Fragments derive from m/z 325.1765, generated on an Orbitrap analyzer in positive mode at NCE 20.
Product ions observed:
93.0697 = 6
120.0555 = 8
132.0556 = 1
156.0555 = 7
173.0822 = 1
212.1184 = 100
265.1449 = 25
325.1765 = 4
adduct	[M+H]+
formula	C17H20N6O
smiles	O(C)Cc1cn(C2CC3CCC(C2)N3c2ncccc2C#N)nn1
